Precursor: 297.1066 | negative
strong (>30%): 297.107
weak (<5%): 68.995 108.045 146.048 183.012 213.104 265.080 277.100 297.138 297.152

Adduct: [M-H]-
Formula: C11H17F3N2O4
Fragments: 277.100 C11H15F2N2O4-
Neutral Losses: FH (hydrogen fluoride) to 277.100
Rdbe: 3
Smiles: N(C)(CC(F)(F)F)C(=O)N1CCC(OC)(C(=O)O)CC1
Instrument: Orbitrap ID-X
Collision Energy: stepped or merged NCE 20/45/60
